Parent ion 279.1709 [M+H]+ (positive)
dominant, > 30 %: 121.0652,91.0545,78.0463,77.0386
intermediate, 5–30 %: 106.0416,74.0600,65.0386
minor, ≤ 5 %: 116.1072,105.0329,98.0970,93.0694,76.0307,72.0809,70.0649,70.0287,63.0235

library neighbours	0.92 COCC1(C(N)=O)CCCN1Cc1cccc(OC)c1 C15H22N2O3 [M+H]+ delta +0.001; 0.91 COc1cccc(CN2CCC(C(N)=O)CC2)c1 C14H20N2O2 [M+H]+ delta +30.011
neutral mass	278.1630
candidate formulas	C8H22N8OS (-0.4 ppm), C15H22N2O3 (+2.1 ppm), C14H27ClO3 (-4.5 ppm); 12 CHNOPSFCl formulas within 10 ppm
formula	C15H22N2O3
fragments	121.0652 C8H9O+, 106.0416 C7H6O+, 91.0545 C7H7+, 78.0463 C6H6+, 77.0386 C6H5+
diagnostic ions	91.0545 = benzyl/tropylium; 77.0386 = phenyl
rdbe	6
smiles	CCC1CN(C(=O)NCc2cccc(OC)c2)CCO1
instrument	Bruker timsTOF Pro 2
collision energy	60 eV
ccs	168.7
